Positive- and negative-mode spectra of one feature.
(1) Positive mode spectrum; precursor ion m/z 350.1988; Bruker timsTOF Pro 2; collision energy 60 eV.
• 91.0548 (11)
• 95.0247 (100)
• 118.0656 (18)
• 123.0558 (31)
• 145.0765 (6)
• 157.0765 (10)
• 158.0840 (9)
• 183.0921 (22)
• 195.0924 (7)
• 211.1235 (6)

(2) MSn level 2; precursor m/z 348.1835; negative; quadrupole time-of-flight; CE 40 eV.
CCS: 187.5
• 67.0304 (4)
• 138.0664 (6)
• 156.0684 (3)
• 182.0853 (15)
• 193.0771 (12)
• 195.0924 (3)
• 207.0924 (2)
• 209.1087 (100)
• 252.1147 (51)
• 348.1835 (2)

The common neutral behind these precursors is 349.1915 from 350.1988 as [M+H]+, 349.1908 from 348.1835 as [M-H]-.
{"formula": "C20H23N5O", "fragments": "from the [M-H]- precursor, 252.1147 C15H14N3O-; 209.1087 C14H13N2-; 193.0771 C13H9N2-; 182.0853 C12H10N2-; 138.0664 C6H8N3O-", "smiles": "CCn1nccc1C(=O)N1CCCCC1c1nc(-c2ccccc2)c[nH]1"}
